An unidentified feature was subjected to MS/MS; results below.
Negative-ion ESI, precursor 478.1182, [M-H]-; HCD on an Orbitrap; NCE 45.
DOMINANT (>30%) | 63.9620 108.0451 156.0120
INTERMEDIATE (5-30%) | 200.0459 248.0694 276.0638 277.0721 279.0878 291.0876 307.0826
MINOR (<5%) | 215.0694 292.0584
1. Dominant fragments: 307.0826 C16H11N4O3-; 291.0876 C16H11N4O2-; 279.0878 C15H11N4O2-; 277.0721 C15H9N4O2-; 156.0120 C6H6NO2S-; 63.9620 O2S-
2. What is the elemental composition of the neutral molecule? C23H21N5O5S
3. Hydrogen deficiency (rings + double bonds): 16
4. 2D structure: COc1ccccc1Oc1c(NS(=O)(=O)c2ccc(C)cn2)nc(-c2ccncc2)nc1OC
5. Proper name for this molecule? Avosentan
